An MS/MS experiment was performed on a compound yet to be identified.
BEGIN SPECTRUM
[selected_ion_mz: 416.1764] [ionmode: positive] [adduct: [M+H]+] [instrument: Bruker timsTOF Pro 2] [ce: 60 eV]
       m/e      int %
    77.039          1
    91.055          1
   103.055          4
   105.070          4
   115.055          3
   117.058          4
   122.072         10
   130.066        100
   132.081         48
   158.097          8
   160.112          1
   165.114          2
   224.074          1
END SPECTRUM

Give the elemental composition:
C20H25N5O3S
Elucidated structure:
C1(C(=O)N2CCN(c3ncccn3)CC2)Cc2ccccc2CN1S(=O)(=O)CC
